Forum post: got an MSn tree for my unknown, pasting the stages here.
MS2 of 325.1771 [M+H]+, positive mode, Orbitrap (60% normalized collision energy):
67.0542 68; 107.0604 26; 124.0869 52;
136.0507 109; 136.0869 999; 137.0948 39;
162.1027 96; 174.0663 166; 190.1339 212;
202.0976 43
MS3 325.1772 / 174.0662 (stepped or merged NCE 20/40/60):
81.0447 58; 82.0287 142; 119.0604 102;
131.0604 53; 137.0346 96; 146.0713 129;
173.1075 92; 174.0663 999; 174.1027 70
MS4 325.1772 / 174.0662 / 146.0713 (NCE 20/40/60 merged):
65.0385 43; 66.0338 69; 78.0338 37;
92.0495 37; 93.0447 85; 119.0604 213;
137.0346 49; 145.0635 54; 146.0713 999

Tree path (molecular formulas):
C17H21N6O+, minus C8H13N3 gives C9H8N3O+, minus CO gives C8H8N3+
FORMULA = C17H20N6O
SMILES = CCc1cc(N2CCC(n3c(=O)[nH]c4cccnc43)CC2)ncn1
NAME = 3-[1-(6-ethylpyrimidin-4-yl)piperidin-4-yl]-1H,2H,3H-imidazo[4,5-b]pyridin-2-one
